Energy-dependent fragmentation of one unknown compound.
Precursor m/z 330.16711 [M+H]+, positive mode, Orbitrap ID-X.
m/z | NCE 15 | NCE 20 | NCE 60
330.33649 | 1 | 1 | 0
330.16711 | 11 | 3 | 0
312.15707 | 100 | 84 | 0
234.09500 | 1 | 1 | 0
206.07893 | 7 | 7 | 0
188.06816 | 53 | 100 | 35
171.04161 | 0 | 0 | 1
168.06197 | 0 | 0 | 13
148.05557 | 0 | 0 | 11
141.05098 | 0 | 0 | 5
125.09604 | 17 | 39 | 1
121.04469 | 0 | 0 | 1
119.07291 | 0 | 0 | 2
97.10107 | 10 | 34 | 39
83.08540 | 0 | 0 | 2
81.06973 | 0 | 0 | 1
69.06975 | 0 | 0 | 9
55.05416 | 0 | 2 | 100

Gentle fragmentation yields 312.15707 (C17H21F3NO+) as the main ion, while stronger fragmentation makes 55.05416 (C4H7+) the main ion.
Provide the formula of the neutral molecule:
C17H22F3NO2
Give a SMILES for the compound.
C(C(=O)NCC(O)c1ccc(C(F)(F)F)cc1)C1CCCCC1
